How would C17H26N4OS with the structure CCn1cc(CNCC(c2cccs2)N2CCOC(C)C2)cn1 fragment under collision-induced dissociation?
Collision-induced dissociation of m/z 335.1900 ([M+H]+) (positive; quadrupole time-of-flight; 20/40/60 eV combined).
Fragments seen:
m/z (Th): 335.1901 236.1021 234.1067 210.0951 205.0800 150.1029 111.0264 109.0764 102.0916 97.0108 81.0447
I: 2 3 42 2 4 6 3 78 3 100 37
CCS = 175.1
